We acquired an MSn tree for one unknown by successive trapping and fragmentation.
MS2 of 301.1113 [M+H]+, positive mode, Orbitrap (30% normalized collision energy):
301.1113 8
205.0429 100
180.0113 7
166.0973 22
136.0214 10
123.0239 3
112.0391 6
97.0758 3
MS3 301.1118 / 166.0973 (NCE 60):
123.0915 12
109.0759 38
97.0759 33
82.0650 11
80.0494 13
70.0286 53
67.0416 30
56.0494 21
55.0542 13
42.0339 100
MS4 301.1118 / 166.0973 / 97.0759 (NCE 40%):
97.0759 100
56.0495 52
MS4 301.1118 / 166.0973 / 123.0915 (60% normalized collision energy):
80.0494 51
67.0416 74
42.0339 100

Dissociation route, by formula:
C15H17N4OS+, minus C7H5NS gives C8H12N3O+, minus C3H3NO gives C5H9N2+
C15H17N4OS+, minus C7H5NS gives C8H12N3O+, minus CHNO gives C7H11N2+
{"formula": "C15H16N4OS", "smiles": "Cc1cc(C)n(CCNC(=O)c2nc3ccccc3s2)n1"}
